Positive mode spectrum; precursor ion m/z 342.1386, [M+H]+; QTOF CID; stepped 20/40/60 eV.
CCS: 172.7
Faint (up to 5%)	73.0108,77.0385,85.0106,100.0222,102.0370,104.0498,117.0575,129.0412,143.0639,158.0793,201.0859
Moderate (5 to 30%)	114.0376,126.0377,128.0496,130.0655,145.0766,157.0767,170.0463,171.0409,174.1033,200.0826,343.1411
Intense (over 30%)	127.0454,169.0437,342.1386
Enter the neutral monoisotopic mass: 341.1310
What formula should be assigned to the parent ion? C17H20N5OS+
Main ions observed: 200.0826 C11H10N3O+; 174.1033 C10H12N3+; 169.0437 C7H9N2OS+; 157.0767 C10H9N2+; 145.0766 C9H9N2+; 127.0454 C6H9NS+; 126.0377 C6H8NS+; 114.0376 C5H8NS+
Interpret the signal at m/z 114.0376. C5H8NS+
Interpret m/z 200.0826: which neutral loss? C6H10N2S
Peaks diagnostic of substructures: 77.0385 = phenyl
Which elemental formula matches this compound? C17H19N5OS
What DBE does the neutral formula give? 11
Present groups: urea, benzene ring, pyrazole, thiazole
Identify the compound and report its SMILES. Cc1nc(C)c(CNC(=O)NCc2cnn(-c3ccccc3)c2)s1
